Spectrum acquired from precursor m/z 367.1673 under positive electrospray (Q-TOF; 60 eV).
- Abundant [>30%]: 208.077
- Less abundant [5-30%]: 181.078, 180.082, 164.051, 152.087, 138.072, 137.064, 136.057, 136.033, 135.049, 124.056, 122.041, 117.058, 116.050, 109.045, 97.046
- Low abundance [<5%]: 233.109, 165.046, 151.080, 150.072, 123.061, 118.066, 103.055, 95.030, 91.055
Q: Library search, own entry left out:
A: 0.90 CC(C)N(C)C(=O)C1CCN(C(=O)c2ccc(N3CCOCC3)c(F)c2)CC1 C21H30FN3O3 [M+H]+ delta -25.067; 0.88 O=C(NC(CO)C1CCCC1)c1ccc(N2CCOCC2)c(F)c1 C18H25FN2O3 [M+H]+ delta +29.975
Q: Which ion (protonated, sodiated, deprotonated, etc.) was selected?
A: [M+H]+
Q: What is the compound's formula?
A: C18H23FN2O5
Q: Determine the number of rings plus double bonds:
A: 8
Q: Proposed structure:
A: C1CN(c2ccc(C(=O)NC3(CC(=O)O)CCOCC3)cc2F)CCO1
